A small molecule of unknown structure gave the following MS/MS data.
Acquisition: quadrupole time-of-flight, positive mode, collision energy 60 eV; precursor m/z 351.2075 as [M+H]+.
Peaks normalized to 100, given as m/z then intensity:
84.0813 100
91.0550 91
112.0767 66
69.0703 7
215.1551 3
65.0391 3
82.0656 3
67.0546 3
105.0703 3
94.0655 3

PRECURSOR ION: C22H27N2O2+
FRAGMENTS: 112.0767 C6H10NO+; 91.0550 C7H7+; 84.0813 C5H10N+
FORMULA: C22H26N2O2
GROUPS: amide, benzene ring, piperidine
SMILES: Cc1ccc(C)c(NC(=O)C2CCCN(C(=O)Cc3ccccc3)C2)c1
NAME: N-(2,5-dimethylphenyl)-1-(2-phenylacetyl)piperidine-3-carboxamide
